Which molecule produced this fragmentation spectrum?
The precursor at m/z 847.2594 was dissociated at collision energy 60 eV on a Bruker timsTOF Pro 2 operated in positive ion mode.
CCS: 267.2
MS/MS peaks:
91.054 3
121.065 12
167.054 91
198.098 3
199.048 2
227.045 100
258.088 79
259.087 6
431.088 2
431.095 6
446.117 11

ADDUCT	[2M+H]+
FORMULA	C22H21N3O4S
SMILES	CC(c1ccc(S(C)=O)cc1)N(C)C(=O)Cn1cnc2c(oc3ccccc32)c1=O
